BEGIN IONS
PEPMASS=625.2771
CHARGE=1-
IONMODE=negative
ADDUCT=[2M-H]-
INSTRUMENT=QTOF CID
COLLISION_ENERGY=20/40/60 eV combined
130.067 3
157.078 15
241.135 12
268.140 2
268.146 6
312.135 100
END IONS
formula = C17H19N3O3
smiles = Cc1ccccc1-n1cc(C(=O)NC(C)(C(=O)O)C2CC2)cn1
name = 2-cyclopropyl-2-{[1-(2-methylphenyl)-1H-pyrazol-4-yl]formamido}propanoic acid
